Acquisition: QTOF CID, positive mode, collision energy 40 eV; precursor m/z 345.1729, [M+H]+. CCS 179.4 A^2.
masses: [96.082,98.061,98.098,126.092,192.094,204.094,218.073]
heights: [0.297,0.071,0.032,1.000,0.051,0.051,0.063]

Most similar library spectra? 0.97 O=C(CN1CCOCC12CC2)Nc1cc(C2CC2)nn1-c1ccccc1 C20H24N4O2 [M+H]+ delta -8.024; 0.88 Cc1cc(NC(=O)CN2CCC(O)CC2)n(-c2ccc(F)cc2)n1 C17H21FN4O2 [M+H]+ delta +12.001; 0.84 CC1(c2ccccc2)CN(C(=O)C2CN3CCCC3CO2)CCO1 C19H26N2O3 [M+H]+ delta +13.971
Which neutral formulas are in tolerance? C15H22F2N4O3 (-1.1 ppm), C18H21FN4O2 (+2.2 ppm), C14H26F2O7 (+2.8 ppm), C11H26FN4O5P (+9.1 ppm); 54 CHNOPSFCl formulas within 10 ppm
Formula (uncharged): C18H21FN4O2
Which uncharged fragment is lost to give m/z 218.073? C7H13NO
Anyone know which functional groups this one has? amide; tertiary amine; benzene ring; morpholine; pyrazole; aryl fluoride
What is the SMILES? Cc1cc(NC(=O)CN2CCOCC23CC3)n(-c2ccc(F)cc2)n1
Library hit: N-[1-(4-fluorophenyl)-3-methyl-1H-pyrazol-5-yl]-2-{7-oxa-4-azaspiro[2.5]octan-4-yl}acetamide
